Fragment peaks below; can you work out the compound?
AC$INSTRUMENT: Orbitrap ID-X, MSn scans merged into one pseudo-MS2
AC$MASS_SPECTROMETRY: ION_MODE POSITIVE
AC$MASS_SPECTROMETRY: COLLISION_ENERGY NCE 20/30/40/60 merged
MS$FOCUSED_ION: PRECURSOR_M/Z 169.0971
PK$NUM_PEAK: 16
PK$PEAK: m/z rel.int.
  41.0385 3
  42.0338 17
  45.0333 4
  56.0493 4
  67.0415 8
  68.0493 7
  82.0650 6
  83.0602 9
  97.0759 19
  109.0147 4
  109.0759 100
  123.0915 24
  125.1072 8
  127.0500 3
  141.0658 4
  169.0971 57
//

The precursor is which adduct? [M+H]+
Which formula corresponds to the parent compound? C8H12N2O2
Structure, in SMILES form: CC(CC(=O)O)c1cnn(C)c1
Which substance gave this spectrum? 3-(1-methyl-1H-pyrazol-4-yl)butanoic acid
